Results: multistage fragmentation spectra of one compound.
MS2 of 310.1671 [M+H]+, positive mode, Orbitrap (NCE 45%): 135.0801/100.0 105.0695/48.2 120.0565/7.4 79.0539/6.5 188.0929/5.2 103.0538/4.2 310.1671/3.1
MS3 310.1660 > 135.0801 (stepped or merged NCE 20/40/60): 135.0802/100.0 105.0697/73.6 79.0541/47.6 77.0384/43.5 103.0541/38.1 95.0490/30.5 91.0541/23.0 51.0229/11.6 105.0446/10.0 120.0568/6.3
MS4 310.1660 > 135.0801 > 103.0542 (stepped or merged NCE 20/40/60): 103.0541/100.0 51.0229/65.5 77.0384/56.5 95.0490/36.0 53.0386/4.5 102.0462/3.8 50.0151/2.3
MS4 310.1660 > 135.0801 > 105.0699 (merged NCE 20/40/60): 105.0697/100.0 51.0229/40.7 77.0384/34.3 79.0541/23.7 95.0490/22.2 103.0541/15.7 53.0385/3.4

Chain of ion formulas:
C17H20N5O+ -(C8H9N5)-> C9H11O+ -(CH4O)-> C8H7+
C17H20N5O+ -(C8H9N5)-> C9H11O+ -(CH2O)-> C8H9+
formula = C17H19N5O
smiles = COc1ccccc1CCNc1cc(-n2cc(C)cn2)ncn1
name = N-[2-(2-methoxyphenyl)ethyl]-6-(4-methyl-1H-pyrazol-1-yl)pyrimidin-4-amine
